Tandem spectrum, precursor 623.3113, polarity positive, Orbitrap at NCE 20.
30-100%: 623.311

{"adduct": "[M+H]+", "formula": "C38H42N2O6", "precursor_ion": "C38H43N2O6+"}
